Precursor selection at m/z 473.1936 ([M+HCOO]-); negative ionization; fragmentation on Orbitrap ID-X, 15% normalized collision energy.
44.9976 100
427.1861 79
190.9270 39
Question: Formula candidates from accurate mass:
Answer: C21H28ClF3N4 (-0.1 ppm), C20H29FN2O7 (-1.1 ppm), C24H24N6O2 (-1.6 ppm), C25H33O2PS (+3.5 ppm), C23H37ClOS2 (-4.8 ppm); 69 CHNOPSFCl formulas within 5 ppm
Question: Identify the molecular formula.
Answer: C24H24N6O2
Question: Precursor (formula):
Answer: C25H25N6O4-
Question: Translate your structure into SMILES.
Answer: Cc1ccc(CNC(=O)CCc2nnc3c4cc(-c5ccc(C)c(C)c5)nn4ccn23)o1
